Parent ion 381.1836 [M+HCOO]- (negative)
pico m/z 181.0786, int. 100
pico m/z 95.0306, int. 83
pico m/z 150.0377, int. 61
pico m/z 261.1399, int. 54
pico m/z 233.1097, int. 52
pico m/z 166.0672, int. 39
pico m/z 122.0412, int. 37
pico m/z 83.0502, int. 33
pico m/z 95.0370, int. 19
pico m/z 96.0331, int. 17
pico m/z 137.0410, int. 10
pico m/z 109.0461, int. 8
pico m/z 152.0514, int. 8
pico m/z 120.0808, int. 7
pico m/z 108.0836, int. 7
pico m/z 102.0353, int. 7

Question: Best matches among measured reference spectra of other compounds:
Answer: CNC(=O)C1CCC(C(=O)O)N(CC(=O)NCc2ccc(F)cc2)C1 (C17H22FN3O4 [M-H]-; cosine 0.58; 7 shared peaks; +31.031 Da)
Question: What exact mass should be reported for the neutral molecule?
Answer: 336.1849
Question: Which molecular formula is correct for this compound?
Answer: C18H25FN2O3
Question: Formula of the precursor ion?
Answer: C19H26FN2O5-
Question: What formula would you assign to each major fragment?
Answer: 181.0786 C9H10FN2O-, 150.0377 C8H5FNO-, 95.0306 C6H4F-
Question: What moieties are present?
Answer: amide, alcohol, tertiary amine, benzene ring, pyrrolidine, aryl fluoride
Question: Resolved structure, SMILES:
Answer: O=C(CN1CCCC1C1COCCC1O)NCc1ccc(F)cc1
Question: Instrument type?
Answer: Bruker timsTOF Pro 2
Question: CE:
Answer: 60 eV
Question: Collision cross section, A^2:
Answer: 186.6
